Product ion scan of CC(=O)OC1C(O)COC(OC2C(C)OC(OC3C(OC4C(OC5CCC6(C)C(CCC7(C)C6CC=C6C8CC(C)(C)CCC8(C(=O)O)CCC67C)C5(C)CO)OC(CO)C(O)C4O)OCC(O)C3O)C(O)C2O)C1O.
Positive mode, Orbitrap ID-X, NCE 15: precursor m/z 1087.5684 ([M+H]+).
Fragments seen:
m/z (Th) | Int. | Ion
----- | ----- | -----
145.050 | 13 | C6H9O4+
205.071 | 100 | C8H13O6+
279.108 | 53 | C11H19O8+
337.113 | 55 | C13H21O10+
351.129 | 37 | C14H23O10+
437.342 | 40 | C30H45O2+
455.353 | 40 | C30H47O3+
